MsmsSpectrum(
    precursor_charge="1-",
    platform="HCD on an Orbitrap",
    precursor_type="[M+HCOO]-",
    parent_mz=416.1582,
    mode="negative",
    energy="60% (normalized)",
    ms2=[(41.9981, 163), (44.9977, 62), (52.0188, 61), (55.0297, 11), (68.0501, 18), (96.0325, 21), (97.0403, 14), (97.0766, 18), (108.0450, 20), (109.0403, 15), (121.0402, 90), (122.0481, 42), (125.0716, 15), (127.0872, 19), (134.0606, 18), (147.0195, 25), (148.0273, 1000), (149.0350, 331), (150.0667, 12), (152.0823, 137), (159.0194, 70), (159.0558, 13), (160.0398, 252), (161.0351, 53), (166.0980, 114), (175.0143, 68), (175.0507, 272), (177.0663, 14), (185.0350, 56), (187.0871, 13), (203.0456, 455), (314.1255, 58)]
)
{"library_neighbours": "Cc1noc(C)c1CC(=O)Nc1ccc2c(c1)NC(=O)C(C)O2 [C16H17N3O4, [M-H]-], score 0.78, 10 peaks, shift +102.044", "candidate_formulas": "C18H21N5O4 (+1.7 ppm), C19H17N9 (-1.9 ppm), C10H22F5N5O4 (+2.2 ppm), C14H26FNO9 (+2.3 ppm); 32 CHNOPSFCl formulas within 5 ppm", "formula": "C18H21N5O4", "precursor_ion": "C19H22N5O6-", "diagnostic_ions": "41.9981 = cyanate", "smiles": "Cc1noc(C2CCN(C(=O)Nc3ccc4c(c3)NC(=O)C(C)O4)CC2)n1"}
